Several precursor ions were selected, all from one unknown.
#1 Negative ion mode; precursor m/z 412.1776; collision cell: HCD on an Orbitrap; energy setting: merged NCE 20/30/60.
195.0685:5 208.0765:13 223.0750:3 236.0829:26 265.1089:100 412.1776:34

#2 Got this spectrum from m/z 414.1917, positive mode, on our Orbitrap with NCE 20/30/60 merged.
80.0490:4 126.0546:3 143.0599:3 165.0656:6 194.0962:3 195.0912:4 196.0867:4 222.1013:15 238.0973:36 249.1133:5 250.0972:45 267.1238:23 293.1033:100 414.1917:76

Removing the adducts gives 413.1849 from 412.1776 as [M-H]-, 413.1844 from 414.1917 as [M+H]+.
Q: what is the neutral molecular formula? C24H23N5O2. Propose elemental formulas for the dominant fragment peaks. from the [M+H]+ precursor, 293.1033 C16H13N4O2+; 267.1238 C15H15N4O+; 250.0972 C15H12N3O+; 238.0973 C14H12N3O+; 222.1013 C14H12N3+. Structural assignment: CCc1cccc(NC(=O)N2CCc3nc4cc(-c5ccccc5)[nH]n4c(=O)c3C2)c1. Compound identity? N-(3-ethylphenyl)-9-oxo-2-phenyl-1,5,6,9-tetrahydropyrazolo[1,5-a]pyrido[4,3-d]pyrimidine-7(8H)-carboxamide.
